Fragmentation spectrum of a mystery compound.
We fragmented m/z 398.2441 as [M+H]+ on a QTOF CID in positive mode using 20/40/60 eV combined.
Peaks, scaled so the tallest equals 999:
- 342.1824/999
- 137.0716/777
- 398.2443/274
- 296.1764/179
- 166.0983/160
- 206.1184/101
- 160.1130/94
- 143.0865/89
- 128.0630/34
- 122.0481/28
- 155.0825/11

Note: [M+H]+ assumed; M = 398.2441 - 1.0073 = 397.2368 Da.
Of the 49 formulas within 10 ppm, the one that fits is C23H31N3O3 (+0.7 ppm, RDBE 10).
Assign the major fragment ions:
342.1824 C19H24N3O3+, loss of butene (C4H8)
296.1764 C18H22N3O+, loss of C5H10O2
206.1184 C12H16NO2+, loss of C11H16N2O
166.0983 C8H12N3O+, loss of C15H20O2
160.1130 C11H14N+, loss of C12H18N2O3
143.0865 C11H11+, loss of C12H21N3O3
137.0716 C7H9N2O+, loss of C16H23NO2
We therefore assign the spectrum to CC(C)c1cc(C(=O)N2CCC(C(=O)O)(c3ccccc3)CC2)nn1C(C)(C)C, a compound of formula C23H31N3O3.
Remember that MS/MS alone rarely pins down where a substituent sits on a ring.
